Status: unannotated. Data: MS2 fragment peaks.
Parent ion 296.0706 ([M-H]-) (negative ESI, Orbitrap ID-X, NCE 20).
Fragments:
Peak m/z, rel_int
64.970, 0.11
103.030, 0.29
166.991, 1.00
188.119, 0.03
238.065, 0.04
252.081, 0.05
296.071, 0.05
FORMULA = C12H15N3O4S
SMILES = CC(C)CN(CC(=O)O)S(=O)(=O)c1cncc(C#N)c1
